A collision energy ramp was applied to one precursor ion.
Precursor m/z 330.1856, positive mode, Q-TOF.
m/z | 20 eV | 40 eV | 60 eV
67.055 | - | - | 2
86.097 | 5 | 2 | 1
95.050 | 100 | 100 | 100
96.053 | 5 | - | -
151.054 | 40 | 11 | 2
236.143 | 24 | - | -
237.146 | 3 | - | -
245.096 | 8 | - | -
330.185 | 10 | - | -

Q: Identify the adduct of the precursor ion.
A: [M+H]+
Q: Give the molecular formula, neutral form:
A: C15H27N3O3S
Q: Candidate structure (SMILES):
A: Cc1ccc(CN(CCN(C)C)S(=O)(=O)N2CCCCC2)o1
Q: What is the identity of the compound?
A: N-[2-(dimethylamino)ethyl]-N-[(5-methylfuran-2-yl)methyl]piperidine-1-sulfonamide
